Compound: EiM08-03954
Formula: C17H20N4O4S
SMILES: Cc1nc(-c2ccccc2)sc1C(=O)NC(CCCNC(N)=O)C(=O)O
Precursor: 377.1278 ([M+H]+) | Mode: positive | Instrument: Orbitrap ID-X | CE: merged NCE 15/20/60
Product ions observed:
strong (>30%): 174.0375 202.0321 360.1008
medium (5-30%): 70.9950 133.0108
weak (<5%): 70.0651 104.0496 113.0709 121.0109 176.0531 245.0382 377.1277
